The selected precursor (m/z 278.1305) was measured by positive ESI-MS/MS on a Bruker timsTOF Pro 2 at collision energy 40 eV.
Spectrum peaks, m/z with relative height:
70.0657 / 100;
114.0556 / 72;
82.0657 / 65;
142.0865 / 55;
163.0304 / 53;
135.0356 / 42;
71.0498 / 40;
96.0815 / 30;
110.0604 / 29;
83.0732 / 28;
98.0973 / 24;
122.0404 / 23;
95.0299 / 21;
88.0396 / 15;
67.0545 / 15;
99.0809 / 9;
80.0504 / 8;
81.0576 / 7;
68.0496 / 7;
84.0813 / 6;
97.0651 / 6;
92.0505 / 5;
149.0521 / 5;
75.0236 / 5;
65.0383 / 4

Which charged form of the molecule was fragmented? [M+H]+
What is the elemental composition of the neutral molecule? C14H16FN3O2
Which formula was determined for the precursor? C14H17FN3O2+
Which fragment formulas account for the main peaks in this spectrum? 163.0304 C8H4FN2O+, 135.0356 C7H4FN2+, 82.0657 C5H8N+, 71.0498 C4H7O+, 70.0657 C4H8N+
Which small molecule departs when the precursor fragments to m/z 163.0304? C6H13NO
Best-matching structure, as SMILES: COC1CCN(c2nc(-c3ccc(F)cc3)no2)CC1
